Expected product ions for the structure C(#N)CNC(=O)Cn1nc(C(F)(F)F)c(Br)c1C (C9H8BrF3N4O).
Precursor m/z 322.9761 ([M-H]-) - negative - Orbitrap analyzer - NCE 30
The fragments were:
│ mass/charge │ INTENSITY │ assignment │
│ 41.998 │ 999 │ CNO- │
│ 226.943 │ 94 │ C5H3BrF3N2- │
│ 295.964 │ 558 │ C8H6BrF3N3O- │
│ 322.975 │ 36 │ C9H7BrF3N4O- │
